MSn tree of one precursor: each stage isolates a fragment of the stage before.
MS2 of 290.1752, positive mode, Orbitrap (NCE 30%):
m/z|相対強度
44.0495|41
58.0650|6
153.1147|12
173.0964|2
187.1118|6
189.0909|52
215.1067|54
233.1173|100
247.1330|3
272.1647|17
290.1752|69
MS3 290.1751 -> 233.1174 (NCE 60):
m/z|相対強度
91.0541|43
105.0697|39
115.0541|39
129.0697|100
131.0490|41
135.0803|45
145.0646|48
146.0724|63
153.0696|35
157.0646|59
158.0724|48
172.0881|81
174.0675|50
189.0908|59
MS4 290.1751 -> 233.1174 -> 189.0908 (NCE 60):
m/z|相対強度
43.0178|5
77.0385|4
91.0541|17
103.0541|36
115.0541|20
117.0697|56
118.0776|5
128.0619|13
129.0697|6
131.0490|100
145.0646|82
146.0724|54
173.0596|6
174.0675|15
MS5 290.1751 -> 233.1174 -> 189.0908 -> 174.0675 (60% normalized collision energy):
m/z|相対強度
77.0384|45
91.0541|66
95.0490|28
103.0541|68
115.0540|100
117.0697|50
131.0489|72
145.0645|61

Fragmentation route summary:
C17H24NO3+ -(C3H7N)-> C14H17O3+ -(C2H4O)-> C12H13O2+ -(CH3)-> C11H10O2+
Adduct: [M+H]+
Formula: C17H23NO3
Class: Amaryllidaceae alkaloids
Name: Lycoramine
Smiles: COc1ccc2c3c1OC1CC(O)CCC31CCN(C)C2
